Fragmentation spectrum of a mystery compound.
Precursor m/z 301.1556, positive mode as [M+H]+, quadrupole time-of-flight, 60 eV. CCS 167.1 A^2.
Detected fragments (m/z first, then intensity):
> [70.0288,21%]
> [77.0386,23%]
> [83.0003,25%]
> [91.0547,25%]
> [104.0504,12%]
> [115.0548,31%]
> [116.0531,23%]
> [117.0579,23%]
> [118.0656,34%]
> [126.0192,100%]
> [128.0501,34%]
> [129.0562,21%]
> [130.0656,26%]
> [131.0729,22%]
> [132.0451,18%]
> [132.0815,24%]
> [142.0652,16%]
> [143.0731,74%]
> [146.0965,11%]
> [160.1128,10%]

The [M+H]+ assignment implies a neutral mass of 301.1556 - 1.0073 = 300.1483 Da.
Q: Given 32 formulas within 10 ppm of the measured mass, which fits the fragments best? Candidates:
C17H20N2O3 +3.1 ppm, 89%
C15H22F2N2S +3.8 ppm, 73%
C15H17FN6 -5.2 ppm, 64%
C11H21N6O2P +6.5 ppm, 62%
C10H17FN8O2 +8.2 ppm, 66%
Assigning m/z 83.0003 as C3HNO2+ works for C17H20N2O3; the same peak has no subformula in C15H22F2N2S.
Looks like C17H20N2O3 is the answer: fragments fit, +3.1 ppm, RDBE 9.
Can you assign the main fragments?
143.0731 C10H9N+, loss of C7H12NO3
132.0815 C9H10N+, loss of C8H11NO3
130.0656 C9H8N+, loss of C8H13NO3
128.0501 C9H6N+, loss of C8H15NO3
126.0192 C5H4NO3+, loss of C12H17N
118.0656 C8H8N+, loss of C9H13NO3
117.0579 C8H7N+, loss of C9H14NO3
115.0548 C9H7+, loss of C8H14N2O3
83.0003 C3HNO2+, loss of C14H20NO
Structural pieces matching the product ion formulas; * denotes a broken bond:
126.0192 *C(=O)c1cc(OC)no1
115.0548 *c1ccccc1C(*)(C)C
83.0003 *Oc1cc(*)on1
The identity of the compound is COc1cc(C(=O)N2c3ccccc3C(C)(C)CC2C)on1, formula C17H20N2O3.
